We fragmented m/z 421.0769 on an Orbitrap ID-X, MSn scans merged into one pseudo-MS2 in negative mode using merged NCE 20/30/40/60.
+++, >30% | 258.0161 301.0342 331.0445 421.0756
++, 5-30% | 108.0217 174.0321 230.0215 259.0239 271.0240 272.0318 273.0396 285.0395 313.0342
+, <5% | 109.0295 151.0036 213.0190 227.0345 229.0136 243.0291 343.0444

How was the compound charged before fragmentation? [M-H]-
Formula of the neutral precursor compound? C19H18O11
Loss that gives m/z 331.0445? C3H6O3
Class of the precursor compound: 1-benzopyrans
Biosynthetic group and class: Shikimates and Phenylpropanoids > Xanthones > Plant xanthones
Structure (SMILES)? c1c(O)c(O)cc2c(=O)c3c(O)cc(O)c(C4OC(CO)C(O)C(O)C4O)c3oc12
Assigned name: Isomangiferin
Known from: Iris domestica, Mangifera indica, Hypericum sikokumontanum, Hypericum maculatum and 50 more
